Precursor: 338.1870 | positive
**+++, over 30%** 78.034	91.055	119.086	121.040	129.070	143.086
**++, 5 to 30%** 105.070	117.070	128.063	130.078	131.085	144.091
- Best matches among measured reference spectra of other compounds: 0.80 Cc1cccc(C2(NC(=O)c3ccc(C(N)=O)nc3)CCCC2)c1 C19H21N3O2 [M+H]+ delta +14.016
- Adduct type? [M+H]+
- Top-ranked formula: C20H23N3O2
- Assign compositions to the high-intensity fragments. 121.040 C6H5N2O+, 119.086 C9H11+, 78.034 C5H4N+
- Any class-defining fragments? 91.055 = benzyl/tropylium
- Annotated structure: Cc1cccc(C2CCCCN2C(=O)c2ccc(C(N)=O)cn2)c1C
- Which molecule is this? 6-[2-(2,3-dimethylphenyl)piperidine-1-carbonyl]pyridine-3-carboxamide
- Instrument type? Bruker timsTOF Pro 2
- Energy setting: 60 eV
- Collision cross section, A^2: 179.4
